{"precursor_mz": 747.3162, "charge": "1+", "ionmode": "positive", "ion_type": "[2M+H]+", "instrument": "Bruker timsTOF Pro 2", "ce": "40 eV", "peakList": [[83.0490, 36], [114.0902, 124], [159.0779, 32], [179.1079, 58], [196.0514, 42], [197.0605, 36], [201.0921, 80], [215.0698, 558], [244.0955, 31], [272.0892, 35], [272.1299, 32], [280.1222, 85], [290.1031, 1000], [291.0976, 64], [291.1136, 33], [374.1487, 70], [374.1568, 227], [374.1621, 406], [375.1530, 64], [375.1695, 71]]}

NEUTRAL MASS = 373.1525
FORMULA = C20H23NO6
SMILES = Cc1oc(C(=O)N(CC(=O)O)C2CCOCC2)cc1COc1ccccc1
